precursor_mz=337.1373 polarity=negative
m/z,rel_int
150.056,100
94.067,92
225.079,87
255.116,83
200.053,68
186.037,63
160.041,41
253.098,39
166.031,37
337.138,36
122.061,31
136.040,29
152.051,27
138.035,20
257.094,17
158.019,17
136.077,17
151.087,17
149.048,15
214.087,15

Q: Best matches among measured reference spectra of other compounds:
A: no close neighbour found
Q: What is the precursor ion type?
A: [M-H]-
Q: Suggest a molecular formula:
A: C17H20F2N2O3
Q: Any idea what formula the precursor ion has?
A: C17H19F2N2O3-
Q: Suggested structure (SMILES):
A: COc1cc(CN(C)C(=O)c2[nH]c(C)cc2C)ccc1OC(F)F
Q: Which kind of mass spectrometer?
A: Bruker timsTOF Pro 2
Q: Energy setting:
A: 40 eV
Q: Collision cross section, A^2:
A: 177.9
